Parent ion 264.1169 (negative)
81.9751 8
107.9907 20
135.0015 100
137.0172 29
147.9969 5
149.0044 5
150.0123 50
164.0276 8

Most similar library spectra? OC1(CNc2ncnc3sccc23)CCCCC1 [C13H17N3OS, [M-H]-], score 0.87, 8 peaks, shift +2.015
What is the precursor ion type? [M-H]-
Elemental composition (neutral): C13H19N3OS
Major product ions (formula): 150.0123 C6H4N3S-, 137.0172 C6H5N2S-, 135.0015 C6H3N2S-
Putative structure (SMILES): CC(C)(C)CC(O)CNc1ncnc2ccsc12
Instrument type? Orbitrap ID-X
Collision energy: NCE 60%
